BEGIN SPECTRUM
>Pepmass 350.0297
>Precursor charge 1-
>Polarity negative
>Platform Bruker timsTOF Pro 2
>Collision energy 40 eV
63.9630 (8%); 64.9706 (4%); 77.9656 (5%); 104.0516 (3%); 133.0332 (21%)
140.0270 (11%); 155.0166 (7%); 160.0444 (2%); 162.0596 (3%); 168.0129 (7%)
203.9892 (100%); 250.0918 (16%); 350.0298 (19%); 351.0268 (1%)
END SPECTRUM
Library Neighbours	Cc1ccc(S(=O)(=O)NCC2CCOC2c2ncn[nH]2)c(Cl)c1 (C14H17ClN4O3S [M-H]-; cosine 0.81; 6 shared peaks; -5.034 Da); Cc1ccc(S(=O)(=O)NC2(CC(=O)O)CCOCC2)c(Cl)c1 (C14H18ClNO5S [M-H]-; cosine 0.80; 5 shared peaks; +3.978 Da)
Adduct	[M-H]-
Neutral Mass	351.0366
Formula	C13H18ClNO4S2
Precursor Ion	C13H17ClNO4S2-
Smiles	Cc1ccc(S(=O)(=O)NCC2CCCS(=O)(=O)C2)c(Cl)c1
